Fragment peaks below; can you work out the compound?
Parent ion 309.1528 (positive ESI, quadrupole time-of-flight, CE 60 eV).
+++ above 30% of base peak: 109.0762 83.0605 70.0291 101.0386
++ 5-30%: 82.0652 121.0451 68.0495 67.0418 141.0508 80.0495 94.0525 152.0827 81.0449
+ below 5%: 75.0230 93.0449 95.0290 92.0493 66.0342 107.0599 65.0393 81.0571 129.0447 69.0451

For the [M+H]+ case the neutral comes to 309.1528 - 1.0073 = 308.1455 Da.
27 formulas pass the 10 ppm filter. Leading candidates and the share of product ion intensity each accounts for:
C10H16N10O2 -0.8 ppm, 99%
C15H18F2N4O +2.1 ppm, 100%
C18H17FN4 +5.8 ppm, 95%
Result: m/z 95.0290 explained (C6H4F+, C15H18F2N4O); not explained (C10H16N10O2).
Selected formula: C15H18F2N4O (error +2.1 ppm, RDBE 8).
Reading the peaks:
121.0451 C8H6F+, loss of C7H13FN4O
109.0762 C6H9N2+, loss of C9H10F2N2O
101.0386 C8H5+, loss of C7H14F2N4O
83.0605 C4H7N2+, loss of C11H12F2N2O
70.0291 C3H4NO+, loss of C12H15F2N3
The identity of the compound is CC(NC(=O)NC(C)c1ccc(F)cc1F)c1cnn(C)c1, formula C15H18F2N4O.
